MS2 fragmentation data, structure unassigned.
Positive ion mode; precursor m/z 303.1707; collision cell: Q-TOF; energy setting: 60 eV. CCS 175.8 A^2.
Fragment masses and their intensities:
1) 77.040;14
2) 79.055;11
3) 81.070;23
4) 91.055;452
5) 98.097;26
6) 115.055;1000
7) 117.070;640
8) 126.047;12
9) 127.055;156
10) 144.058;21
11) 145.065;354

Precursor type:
[M+H]+
Formula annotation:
C17H22N2O3
Which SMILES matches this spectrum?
CC(NC(=O)N1CCC(C)(O)CC1)c1cc2ccccc2o1
Compound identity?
N-[(1S)-1-(1-benzofuran-2-yl)ethyl]-4-hydroxy-4-methylpiperidine-1-carboxamide
